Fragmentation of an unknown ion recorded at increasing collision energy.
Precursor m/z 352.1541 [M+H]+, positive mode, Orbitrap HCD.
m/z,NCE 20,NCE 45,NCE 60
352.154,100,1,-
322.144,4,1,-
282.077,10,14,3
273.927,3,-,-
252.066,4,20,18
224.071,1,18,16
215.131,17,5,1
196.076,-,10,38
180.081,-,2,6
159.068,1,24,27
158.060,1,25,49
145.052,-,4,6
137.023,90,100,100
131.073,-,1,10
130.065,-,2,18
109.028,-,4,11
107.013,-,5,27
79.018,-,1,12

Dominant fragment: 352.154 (C21H22NO4+) at low energy, 137.023 (C7H5O3+) at high energy.
{"fragments": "282.077 C16H12NO4+, 252.066 C15H10NO3+, 224.071 C14H10NO2+, 215.131 C14H17NO+, 196.076 C13H10NO+, 159.068 C10H9NO+, 158.060 C10H8NO+, 137.023 C7H5O3+", "formula": "C21H21NO4", "smiles": "CCCCCN1C(=O)C2(COc3cc4c(cc32)OCO4)c2ccccc21"}
